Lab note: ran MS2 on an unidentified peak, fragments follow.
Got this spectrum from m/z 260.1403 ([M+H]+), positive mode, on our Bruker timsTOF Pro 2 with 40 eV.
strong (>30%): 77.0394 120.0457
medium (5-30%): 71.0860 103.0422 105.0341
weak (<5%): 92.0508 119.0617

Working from [M+H]+: M = 260.1403 - 1.0073 = 259.1330 Da.
Taking C14H17N3O2 from the 13 candidates at 10 ppm (+3.7 ppm error, RDBE 8).
Annotated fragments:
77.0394 C6H5+, loss of C8H13N3O2; phenyl
71.0860 C5H11+, loss of C9H7N3O2
Annotated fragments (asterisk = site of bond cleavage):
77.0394 *c1ccccc1
71.0860 *C(CC)CC
Formula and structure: C14H17N3O2; N(C(=O)C(CC)CC)c1nonc1-c1ccccc1
Closely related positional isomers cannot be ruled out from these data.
